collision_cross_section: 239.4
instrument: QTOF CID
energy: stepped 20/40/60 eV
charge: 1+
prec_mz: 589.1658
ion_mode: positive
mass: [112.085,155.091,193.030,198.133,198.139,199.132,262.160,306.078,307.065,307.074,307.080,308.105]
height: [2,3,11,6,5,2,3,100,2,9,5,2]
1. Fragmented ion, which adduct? [2M+Na]+
2. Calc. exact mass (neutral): 283.0878
3. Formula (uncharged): C13H17NO4S
4. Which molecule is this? 4-(5-ethyl-4-methylthiophene-2-carbonyl)morpholine-3-carboxylic acid
5. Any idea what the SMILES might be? CCc1sc(C(=O)N2CCOCC2C(=O)O)cc1C
